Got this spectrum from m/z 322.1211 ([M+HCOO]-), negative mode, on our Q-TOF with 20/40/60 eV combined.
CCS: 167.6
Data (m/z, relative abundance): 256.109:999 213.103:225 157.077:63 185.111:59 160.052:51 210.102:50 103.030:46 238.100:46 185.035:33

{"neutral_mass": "277.1227", "precursor_ion": "C15H17FN3O4-", "formula": "C14H16FN3O2", "rdbe": "8", "groups": "amide; pyridine; pyrrolidine; aryl fluoride", "smiles": "NC(=O)C1C2CCCC2CN1C(=O)c1ccncc1F", "name": "2-(3-fluoropyridine-4-carbonyl)-octahydrocyclopenta[c]pyrrole-1-carboxamide"}
